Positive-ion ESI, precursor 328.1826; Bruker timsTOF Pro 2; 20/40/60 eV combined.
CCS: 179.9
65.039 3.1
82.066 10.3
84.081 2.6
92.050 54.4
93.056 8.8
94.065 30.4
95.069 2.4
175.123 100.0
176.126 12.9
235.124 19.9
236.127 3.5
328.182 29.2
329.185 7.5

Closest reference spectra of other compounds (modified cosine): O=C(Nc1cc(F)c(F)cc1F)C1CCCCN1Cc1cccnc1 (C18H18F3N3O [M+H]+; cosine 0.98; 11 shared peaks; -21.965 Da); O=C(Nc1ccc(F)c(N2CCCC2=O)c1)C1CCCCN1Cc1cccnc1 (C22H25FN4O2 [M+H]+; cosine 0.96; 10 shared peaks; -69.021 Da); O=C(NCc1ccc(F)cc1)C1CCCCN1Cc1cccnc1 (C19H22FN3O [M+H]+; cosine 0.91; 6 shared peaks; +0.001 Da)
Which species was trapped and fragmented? [M+H]+
Possible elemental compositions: C19H22FN3O (+1.9 ppm), C9H23F2N9S (-3.7 ppm), C19H25N3S (-4.9 ppm), C16H26FN3OS (-8.4 ppm), C13H27ClFN3O3 (+8.6 ppm); 29 CHNOPSFCl formulas within 10 ppm
Which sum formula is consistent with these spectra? C19H22FN3O
How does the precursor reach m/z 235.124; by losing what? C6H7N
Rings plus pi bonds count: 10
Propose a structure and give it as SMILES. Cc1ccc(NC(=O)C2CCCCN2Cc2cccnc2)c(F)c1
